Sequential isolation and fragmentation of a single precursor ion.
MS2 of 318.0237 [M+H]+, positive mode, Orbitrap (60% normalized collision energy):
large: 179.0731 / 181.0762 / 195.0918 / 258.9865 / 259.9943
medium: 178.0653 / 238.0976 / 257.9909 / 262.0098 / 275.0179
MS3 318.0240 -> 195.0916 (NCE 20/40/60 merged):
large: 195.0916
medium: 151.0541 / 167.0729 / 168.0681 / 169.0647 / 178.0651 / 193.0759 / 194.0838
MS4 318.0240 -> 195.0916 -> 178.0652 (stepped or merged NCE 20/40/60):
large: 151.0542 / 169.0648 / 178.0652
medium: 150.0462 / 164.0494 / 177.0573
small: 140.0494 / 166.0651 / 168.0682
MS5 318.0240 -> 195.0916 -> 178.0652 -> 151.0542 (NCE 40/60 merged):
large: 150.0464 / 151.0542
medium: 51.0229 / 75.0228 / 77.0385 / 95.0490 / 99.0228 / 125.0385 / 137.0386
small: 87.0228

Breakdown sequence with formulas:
C14H13BrN3O+ -(CH2BrNO)-> C13H11N2+ -(H3N)-> C13H8N+ -(CHN)-> C12H7+
{"formula": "C14H12BrN3O", "smiles": "Nc1ncc(Br)cc1-c1ccc2c(c1)CCNC2=O", "name": "6-(2-amino-5-bromopyridin-3-yl)-3,4-dihydroisoquinolin-1(2H)-one"}
